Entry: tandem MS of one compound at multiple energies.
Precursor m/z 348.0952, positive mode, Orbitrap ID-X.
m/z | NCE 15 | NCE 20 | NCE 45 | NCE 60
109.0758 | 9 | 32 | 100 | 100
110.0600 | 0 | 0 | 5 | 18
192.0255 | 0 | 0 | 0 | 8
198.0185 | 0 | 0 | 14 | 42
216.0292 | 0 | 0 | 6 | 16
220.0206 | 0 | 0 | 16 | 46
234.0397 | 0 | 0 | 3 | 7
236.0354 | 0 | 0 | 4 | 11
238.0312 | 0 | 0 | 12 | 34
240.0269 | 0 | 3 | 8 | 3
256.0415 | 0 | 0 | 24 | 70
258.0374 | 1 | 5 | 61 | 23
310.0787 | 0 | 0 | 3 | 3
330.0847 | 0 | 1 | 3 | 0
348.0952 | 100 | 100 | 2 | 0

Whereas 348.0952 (C17H13F3N3O2+) is the most intense fragment under gentle conditions, 109.0758 (C6H9N2+) prevails under harsh ones.
- Note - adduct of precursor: [M+H]+
- Determine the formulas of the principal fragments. 220.0206 C11H4F2NO2+, 109.0758 C6H9N2+
- Formula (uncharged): C17H12F3N3O2
- Putative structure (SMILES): Cc1ccnc(NC(=O)c2c[nH]c3c(C(F)(F)F)cccc3c2=O)c1
